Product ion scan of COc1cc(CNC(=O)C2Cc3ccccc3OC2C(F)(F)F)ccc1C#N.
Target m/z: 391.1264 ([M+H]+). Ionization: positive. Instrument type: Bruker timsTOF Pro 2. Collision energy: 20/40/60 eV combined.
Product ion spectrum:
77.0387 (62, C6H5+), 89.0387 (113, C7H5+), 91.0545 (79, C7H7+), 103.0419 (32, C7H5N+), 105.0340 (32, C7H5O+), 116.0499 (111, C8H6N+), 118.0651 (48, C8H8N+), 146.0605 (999, C9H8NO+), 163.0870 (78, C9H11N2O+), 201.0526 (116, C10H8F3O+), 346.1058 (59, C19H15F3NO2+), 374.1008 (37, C20H15F3NO3+), 391.1272 (381, C20H18F3N2O3+)
